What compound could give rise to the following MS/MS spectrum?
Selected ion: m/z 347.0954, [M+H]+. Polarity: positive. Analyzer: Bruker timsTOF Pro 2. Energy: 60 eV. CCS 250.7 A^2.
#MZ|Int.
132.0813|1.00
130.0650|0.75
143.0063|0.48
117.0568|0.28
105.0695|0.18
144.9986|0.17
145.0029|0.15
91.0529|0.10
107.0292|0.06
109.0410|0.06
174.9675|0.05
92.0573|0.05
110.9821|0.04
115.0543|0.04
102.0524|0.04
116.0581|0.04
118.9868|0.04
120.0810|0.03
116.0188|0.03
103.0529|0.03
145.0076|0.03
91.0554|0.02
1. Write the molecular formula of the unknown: C18H16ClFN2O2
2. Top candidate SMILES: NC(=O)C1Cc2ccccc2CN1C(=O)Cc1c(F)cccc1Cl
